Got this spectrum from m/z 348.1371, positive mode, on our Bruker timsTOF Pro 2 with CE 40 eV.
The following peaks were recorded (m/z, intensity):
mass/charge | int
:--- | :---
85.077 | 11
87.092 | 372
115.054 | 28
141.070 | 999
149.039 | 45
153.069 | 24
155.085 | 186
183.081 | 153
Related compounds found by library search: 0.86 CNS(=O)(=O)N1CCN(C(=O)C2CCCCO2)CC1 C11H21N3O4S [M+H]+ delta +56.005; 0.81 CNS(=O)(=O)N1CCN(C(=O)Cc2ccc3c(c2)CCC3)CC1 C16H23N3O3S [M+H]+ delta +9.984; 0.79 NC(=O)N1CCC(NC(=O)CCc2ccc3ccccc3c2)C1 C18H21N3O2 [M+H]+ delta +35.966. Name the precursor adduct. [M+H]+. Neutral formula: C17H21N3O3S. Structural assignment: NS(=O)(=O)N1CCN(C(=O)CCc2ccc3ccccc3c2)CC1.
